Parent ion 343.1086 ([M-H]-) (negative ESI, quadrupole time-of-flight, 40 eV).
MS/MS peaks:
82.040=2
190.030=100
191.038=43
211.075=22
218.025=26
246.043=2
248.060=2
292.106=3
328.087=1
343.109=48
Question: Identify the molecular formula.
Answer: C16H17ClN6O
Question: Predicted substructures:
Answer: amide; benzene ring; imidazole; aryl chloride
Question: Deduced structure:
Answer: Cc1[nH]c(-c2cccc(Cl)c2)nc1C(=O)N(C)Cc1ncnn1C
Question: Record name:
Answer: 2-(3-chlorophenyl)-N,5-dimethyl-N-[(1-methyl-1H-1,2,4-triazol-5-yl)methyl]-1H-imidazole-4-carboxamide
